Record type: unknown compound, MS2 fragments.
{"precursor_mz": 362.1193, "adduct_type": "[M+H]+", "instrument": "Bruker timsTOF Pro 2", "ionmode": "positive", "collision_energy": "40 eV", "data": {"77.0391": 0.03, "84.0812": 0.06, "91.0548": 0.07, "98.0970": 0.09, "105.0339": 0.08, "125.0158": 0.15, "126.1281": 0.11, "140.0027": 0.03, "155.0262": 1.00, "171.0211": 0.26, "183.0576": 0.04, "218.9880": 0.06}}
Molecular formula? C16H24ClNO4S. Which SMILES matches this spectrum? COc1cc(C)c(S(=O)(=O)N2CCC(C)CC2C(C)O)cc1Cl.
